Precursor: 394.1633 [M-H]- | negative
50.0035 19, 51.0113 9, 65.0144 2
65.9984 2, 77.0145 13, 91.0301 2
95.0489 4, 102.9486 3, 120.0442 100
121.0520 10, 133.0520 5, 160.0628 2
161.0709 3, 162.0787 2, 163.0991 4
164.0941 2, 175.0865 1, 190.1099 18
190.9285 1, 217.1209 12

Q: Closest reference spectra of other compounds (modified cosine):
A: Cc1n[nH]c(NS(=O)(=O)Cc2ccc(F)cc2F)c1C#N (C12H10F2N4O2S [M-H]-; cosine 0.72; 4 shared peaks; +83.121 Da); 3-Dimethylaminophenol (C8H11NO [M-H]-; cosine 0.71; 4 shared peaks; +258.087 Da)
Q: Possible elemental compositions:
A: C19H21N7O3 (0.0 ppm), C12H27ClN9O2P (-2.0 ppm), C14H21F4N7O2 (+3.3 ppm), C17H26N5O4P (-4.2 ppm), C14H29F4N3OS2 (+4.5 ppm); 44 CHNOPSFCl formulas within 5 ppm
Q: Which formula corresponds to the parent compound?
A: C19H21N7O3
Q: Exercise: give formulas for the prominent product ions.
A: 217.1209 C10H13N6-, 190.1099 C9H12N5-, 121.0520 C5H5N4-, 120.0442 C5H4N4-, 50.0035 C3N-
Q: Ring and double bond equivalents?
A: 13
Q: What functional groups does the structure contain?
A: urea; benzene ring; piperazine
Q: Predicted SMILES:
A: Cc1nnc2cc(N3CCN(C(=O)Nc4ccc5c(c4)OCCO5)CC3)cnn12
Q: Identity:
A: N-(2,3-DIHYDRO-1,4-BENZODIOXIN-6-YL)-4-{3-METHYL-[1,2,4]TRIAZOLO[4,3-B]PYRIDAZIN-7-YL}PIPERAZINE-1-CARBOXAMIDE
Q: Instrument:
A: Orbitrap ID-X, MSn scans merged into one pseudo-MS2
Q: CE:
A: NCE 20/30/40/60 merged
